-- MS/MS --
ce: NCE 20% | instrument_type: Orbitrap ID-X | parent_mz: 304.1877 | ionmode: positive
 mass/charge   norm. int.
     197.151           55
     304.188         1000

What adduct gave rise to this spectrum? [M+H]+. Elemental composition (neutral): C14H21N7O. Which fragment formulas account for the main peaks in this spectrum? 197.151 C8H17N6+. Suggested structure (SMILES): CN(C)c1nc(CNC(=O)Cn2cccc2)nc(N(C)C)n1.
